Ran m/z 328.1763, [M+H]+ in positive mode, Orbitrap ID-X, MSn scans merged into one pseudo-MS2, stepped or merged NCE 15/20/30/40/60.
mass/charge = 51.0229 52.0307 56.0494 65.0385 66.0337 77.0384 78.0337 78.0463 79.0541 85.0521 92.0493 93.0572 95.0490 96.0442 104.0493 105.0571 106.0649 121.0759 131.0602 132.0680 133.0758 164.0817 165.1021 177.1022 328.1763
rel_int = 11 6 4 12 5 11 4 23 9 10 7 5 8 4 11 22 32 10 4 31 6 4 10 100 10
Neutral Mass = 327.1695
Precursor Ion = C17H22N5O2+
Formula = C17H21N5O2
Rdbe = 10
Smiles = Cc1ncnc(C(=O)NCc2ccc(N3CCOCC3)nc2)c1C
